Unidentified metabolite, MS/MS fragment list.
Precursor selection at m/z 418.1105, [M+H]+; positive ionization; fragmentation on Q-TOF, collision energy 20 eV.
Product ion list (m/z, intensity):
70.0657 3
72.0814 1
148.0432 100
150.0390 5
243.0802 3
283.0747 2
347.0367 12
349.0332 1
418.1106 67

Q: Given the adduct [M+H]+, what is the neutral mass? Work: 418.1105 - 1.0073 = 417.1032 Da.
Elemental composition C16H23N3O6S2 (+0.9 ppm, RDBE 7), picked from 208 formulas within 10 ppm.
Proposed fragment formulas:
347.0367 C12H15N2O6S2+, loss of pyrrolidine (C4H9N)
243.0802 C10H15N2O3S+, loss of C6H9NO3S
148.0432 C5H10NO2S+, loss of C11H14N2O4S
70.0657 C4H8N+, loss of C12H16N2O6S2; pyrrolinium (proline/pyrrolidine immonium)
All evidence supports C16H23N3O6S2 with the connectivity c1c(S(=O)(=O)N2CCCC2)ccc(O)c1NC(=O)C1CCCN1S(C)(=O)=O.
